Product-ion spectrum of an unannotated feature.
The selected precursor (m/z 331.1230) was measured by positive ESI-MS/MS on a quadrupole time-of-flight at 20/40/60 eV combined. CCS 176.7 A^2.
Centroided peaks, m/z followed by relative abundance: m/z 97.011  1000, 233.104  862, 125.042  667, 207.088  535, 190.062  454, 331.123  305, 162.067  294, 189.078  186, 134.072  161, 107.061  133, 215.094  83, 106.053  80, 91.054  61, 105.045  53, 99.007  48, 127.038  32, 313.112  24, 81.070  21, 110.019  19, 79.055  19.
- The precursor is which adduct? [M+H]+
- Neutral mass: 330.1150
- Which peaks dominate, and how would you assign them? 233.104 C11H13N4O2+; 207.088 C9H11N4O2+; 190.062 C9H8N3O2+; 189.078 C9H9N4O+; 162.067 C8H8N3O+; 134.072 C7H8N3+; 125.042 C7H9S+; 97.011 C5H5S+
- What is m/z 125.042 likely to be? C7H9S+
- Assigned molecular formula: C16H18N4O2S
- rdbe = 10
- Structure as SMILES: Cc1cc(C(=O)NC(C)Cc2cccs2)c2c(=O)[nH]n(C)c2n1
